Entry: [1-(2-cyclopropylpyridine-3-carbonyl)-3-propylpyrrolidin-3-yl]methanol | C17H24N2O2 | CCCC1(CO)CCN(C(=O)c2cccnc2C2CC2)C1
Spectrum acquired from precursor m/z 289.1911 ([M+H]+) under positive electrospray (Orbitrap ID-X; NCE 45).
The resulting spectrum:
dominant (> 30 %): 146.060 [C9H8NO+],118.065 [C8H8N+] | intermediate (5–30 %): 190.122,161.096,148.075 [C9H10NO+],130.065 [C9H8N+],121.064 [C8H9O+],120.080 [C8H10N+],91.054 [C7H7+] | minor (≤ 5 %): 175.087 [C10H11N2O+],146.096,144.138 [C8H18NO+],142.123 [C8H16NO+],136.087,128.107 [C7H14NO+],119.049 [C8H7O+],117.057 [C8H7N+],106.065 [C7H8N+],56.049 [C3H6N+],55.054 [C4H7+]
